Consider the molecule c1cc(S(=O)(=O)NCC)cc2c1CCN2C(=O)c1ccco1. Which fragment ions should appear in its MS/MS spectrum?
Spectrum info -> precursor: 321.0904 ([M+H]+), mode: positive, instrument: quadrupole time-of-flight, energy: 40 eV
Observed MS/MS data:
strong, over 30%: 211.0631, 95.0129. medium, 5 to 30%: 156.0807, 129.0698. weak, up to 5%: 184.0751, 144.0446, 166.0650, 128.0619.
